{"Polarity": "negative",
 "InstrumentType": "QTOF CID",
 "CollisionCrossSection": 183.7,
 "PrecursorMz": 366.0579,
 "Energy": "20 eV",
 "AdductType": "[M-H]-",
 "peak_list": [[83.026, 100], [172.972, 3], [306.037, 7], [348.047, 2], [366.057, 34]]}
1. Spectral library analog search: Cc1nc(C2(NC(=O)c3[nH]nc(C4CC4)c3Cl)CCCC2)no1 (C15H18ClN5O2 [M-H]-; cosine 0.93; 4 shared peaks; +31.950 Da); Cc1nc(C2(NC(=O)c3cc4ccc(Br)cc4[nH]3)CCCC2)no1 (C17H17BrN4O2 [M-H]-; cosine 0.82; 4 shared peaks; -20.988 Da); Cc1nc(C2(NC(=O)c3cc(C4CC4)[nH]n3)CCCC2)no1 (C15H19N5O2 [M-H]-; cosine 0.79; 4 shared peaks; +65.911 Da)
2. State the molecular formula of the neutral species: C14H18BrN5O2
3. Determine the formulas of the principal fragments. 306.037 C12H13BrN5-; 83.026 C3H3N2O-
4. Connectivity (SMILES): CCc1n[nH]c(C(=O)NC(C)(c2noc(C)n2)C2CC2)c1Br
5. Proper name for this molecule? 4-bromo-N-[1-cyclopropyl-1-(5-methyl-1,2,4-oxadiazol-3-yl)ethyl]-3-ethyl-1H-pyrazole-5-carboxamide
